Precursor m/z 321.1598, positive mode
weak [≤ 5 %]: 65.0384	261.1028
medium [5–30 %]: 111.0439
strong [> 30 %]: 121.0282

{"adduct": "[M+H]+", "formula": "C20H20N2O2", "class": "Organoheterocyclic compounds > Quinolines and derivatives", "smiles": "Cc1ccc2cccc(NC(=O)c3ccc(OC(C)C)cc3)c2n1", "instrument": "Orbitrap ID-X", "collision_energy": "60% (normalized)"}
